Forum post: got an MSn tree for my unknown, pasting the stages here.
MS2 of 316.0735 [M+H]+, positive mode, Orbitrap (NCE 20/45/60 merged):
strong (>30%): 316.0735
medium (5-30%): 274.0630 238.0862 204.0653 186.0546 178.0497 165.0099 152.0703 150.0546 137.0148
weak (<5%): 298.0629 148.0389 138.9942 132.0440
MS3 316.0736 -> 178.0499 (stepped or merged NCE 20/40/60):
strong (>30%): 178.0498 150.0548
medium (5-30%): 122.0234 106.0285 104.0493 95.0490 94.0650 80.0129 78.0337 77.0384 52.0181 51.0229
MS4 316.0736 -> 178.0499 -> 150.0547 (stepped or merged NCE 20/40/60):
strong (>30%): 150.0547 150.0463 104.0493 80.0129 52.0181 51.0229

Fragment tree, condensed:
C17H15ClNO3+ -(C8H7Cl)-> C9H8NO3+ -(CO)-> C8H8NO2+
Formula	C17H14ClNO3
Name	9-(2-chlorophenyl)-2,3,8,9-tetrahydro[1,4]dioxino[2,3-g]quinolin-7(6H)-one
Smiles	O=C1CC(c2ccccc2Cl)c2cc3c(cc2N1)OCCO3
